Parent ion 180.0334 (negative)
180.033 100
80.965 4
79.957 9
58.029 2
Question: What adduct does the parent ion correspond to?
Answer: [M-H]-
Question: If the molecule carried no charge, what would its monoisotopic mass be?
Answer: 181.0409
Question: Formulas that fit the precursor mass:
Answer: C8H8ClN3 (0.0 ppm), C5H11NO4S (-1.1 ppm), C6H4FN5O (+3.8 ppm)
Question: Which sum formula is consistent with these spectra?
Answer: C5H11NO4S
Question: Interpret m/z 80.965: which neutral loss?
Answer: C5H9NO
Question: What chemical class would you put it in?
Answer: Organosulfonic acids and derivatives
Question: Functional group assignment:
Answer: amide, sulfonic acid
Question: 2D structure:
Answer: CC(=O)NCCCS(=O)(=O)O
Question: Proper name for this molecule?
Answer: Acamprosate
Question: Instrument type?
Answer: Orbitrap ID-X
Question: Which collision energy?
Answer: NCE 20
